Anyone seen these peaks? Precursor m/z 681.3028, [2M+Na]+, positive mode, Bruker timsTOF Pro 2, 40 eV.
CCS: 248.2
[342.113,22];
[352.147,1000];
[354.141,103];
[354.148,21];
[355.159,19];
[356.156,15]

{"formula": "C18H23N3OS"}
